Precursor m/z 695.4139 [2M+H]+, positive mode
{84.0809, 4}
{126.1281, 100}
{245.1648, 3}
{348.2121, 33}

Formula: C19H29N3OS
Fragments: 348.2121 C19H30N3OS+, 126.1281 C8H16N+, 84.0809 C5H10N+
Smiles: CC(C)N1CCC(Nc2cccc(C(=O)N3CCSCC3)c2)CC1
Instrument: Bruker timsTOF Pro 2
Collision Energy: 60 eV
Ccs: 266.9
